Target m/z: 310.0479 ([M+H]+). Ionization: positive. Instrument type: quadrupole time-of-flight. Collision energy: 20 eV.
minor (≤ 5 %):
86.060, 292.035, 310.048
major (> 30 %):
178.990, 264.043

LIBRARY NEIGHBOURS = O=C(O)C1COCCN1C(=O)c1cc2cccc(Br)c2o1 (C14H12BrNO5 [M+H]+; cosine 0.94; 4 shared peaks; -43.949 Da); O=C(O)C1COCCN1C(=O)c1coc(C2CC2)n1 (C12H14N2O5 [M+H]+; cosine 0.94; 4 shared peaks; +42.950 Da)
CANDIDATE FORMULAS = C14H12ClNO5 (+0.7 ppm), C8H15F3NO4PS (-1.7 ppm), C10H13F2N3O2S2 (-3.6 ppm), C18H12ClNS (+8.8 ppm); 72 CHNOPSFCl formulas within 10 ppm
FORMULA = C14H12ClNO5
FRAGMENTS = 264.043 C13H11ClNO3+; 178.990 C9H4ClO2+; 86.060 C4H8NO+
NEUTRAL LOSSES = CH2O2 (formic acid (or H2O + CO)) to 264.043
GROUPS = carboxylic acid; amide; benzene ring; morpholine; furan; aryl chloride
SMILES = O=C(O)C1COCCN1C(=O)c1cc2cc(Cl)ccc2o1
